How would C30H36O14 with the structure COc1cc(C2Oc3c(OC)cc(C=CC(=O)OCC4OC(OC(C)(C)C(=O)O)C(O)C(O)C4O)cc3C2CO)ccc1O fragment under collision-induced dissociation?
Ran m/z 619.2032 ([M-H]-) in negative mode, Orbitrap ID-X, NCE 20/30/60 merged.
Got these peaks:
#m/z (Th)  height  label
59.013  25  C2H3O2-
85.029  23  C4H5O2-
93.034  21  C6H5O-
103.040  34  C4H7O3-
111.045  20  C6H7O2-
119.050  503  C8H7O-
163.040  1000  C9H7O3-
173.045  44  C7H9O5-
191.056  56  C7H11O6-
265.091  89  C10H17O8-
323.091  25  C19H15O5-
337.091  556  C16H17O8-
353.101  62  C20H17O6-
